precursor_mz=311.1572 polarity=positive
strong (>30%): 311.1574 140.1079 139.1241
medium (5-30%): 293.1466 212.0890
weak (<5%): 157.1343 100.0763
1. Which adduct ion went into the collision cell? [M+H]+
2. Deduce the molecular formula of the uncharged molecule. C16H20F2N2O2
3. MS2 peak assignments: 293.1466 C16H19F2N2O+, 212.0890 C11H12F2NO+, 140.1079 C8H14NO+, 139.1241 C8H15N2+
4. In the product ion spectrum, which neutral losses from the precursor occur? H2O (water) to 293.1466
5. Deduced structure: CC(CNC(=O)Cc1cccc(F)c1F)N1CCCCC1=O
6. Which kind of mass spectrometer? Bruker timsTOF Pro 2
7. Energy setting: 20 eV
8. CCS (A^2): 169.0
